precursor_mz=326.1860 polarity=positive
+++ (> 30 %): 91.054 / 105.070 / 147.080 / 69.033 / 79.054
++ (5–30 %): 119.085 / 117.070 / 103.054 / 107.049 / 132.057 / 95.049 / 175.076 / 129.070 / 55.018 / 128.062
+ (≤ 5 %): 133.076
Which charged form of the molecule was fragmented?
[M+H]+
Which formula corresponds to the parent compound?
C19H23N3O2
Interpreted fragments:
147.080 C10H11O+; 105.070 C8H9+; 91.054 C7H7+
Seeing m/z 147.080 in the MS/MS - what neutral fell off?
C9H13N3O
Anyone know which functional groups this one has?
amide; piperidine; furan; pyrazole
Annotated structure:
O=C(c1cc(C2CC2)oc1C1CC1)N1CCCC(c2ccn[nH]2)C1
MS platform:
Orbitrap ID-X
Collision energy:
NCE 60
